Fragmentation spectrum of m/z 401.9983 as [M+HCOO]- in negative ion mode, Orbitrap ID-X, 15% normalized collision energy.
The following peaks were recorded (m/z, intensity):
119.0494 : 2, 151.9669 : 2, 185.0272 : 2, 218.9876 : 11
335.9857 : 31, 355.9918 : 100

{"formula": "C12H14Cl2FNO4S", "fragments": "355.9918 C12H13Cl2FNO4S-", "neutral_losses": "CH2O2 (formic acid from the adduct) to 355.9918", "smiles": "CS(=O)(=O)c1ccc(C(O)C(CF)NC(=O)C(Cl)Cl)cc1", "name": "Florfenicol"}
